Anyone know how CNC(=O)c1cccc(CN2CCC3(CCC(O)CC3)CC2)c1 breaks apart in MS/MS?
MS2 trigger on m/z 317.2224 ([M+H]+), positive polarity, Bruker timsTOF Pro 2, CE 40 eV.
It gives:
FAINT, 0-5% | 150.129 [C10H16N+] 299.212 [C19H27N2O+]
MODERATE, 5-30% | 317.224 [C19H29N2O2+] 91.055 [C7H7+] 168.139 [C10H18NO+] 120.081 [C8H10N+]
INTENSE, 30-100% | 148.077 [C9H10NO+] 119.050 [C8H7O+]
